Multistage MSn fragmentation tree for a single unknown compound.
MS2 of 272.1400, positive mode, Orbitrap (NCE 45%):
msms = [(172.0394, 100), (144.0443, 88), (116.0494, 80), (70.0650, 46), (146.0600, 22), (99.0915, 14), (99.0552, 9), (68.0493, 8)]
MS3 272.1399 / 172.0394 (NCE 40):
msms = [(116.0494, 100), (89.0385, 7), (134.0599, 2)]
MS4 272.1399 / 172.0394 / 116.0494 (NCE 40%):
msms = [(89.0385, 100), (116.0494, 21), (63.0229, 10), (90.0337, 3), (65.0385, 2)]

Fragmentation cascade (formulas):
C15H18N3O2+, minus C5H12N2 gives C10H6NO2+, minus C2O2 gives C8H6N+
Adduct	[M+H]+
Formula	C15H17N3O2
Smiles	C1CNCC1N(C)C(=O)c1cc(=O)[nH]c2ccccc12
